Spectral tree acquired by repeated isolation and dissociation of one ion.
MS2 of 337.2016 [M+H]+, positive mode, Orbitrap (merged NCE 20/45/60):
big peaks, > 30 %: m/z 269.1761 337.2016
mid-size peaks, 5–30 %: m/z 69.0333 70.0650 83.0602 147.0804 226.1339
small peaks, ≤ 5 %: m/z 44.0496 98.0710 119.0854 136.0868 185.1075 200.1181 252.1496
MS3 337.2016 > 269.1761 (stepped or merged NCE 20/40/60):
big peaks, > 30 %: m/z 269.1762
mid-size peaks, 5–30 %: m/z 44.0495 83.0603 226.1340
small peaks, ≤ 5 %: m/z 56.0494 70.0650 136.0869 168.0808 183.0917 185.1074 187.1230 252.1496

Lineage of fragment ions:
C20H25N4O+ -(C4H4O)-> C16H21N4+
FORMULA: C20H24N4O
SMILES: n1nc(-c2ccc(C)cc2C)ccc1N1CCN(C(=O)C2CC2)CC1
